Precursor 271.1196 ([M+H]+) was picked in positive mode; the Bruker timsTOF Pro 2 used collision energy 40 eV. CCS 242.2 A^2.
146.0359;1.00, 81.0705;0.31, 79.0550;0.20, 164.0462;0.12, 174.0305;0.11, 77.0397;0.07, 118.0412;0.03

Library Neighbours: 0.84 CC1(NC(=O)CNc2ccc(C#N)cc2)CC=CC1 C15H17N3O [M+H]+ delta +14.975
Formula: C14H14N4O2
Fragments: 174.0305 C8H4N3O2+; 146.0359 C7H4N3O+; 118.0412 C6H4N3+; 81.0705 C6H9+; 79.0550 C6H7+; 77.0397 C6H5+
Smiles: O=C(NC1CC2CC2C1)c1cc2c(=O)[nH]cnc2cn1
